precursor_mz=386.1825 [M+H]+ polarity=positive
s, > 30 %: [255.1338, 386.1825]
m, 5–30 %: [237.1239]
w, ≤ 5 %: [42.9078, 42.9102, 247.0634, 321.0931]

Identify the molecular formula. C19H23N5O4. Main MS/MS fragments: 237.1239 C12H17N2O3+. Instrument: Orbitrap ID-X. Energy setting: NCE 20.
